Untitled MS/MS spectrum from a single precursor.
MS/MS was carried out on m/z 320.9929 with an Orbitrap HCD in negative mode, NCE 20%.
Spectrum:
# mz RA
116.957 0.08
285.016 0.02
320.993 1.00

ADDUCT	[M-H]-
FORMULA	C14H11ClN2OS2
SMILES	Clc1ccc(C(=O)Nc2nc3c(CC)cccc3s2)s1
